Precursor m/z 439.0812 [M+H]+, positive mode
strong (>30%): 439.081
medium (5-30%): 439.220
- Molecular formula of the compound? C19H22N2O4S3
- Which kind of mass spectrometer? Orbitrap ID-X
- CE: NCE 20%
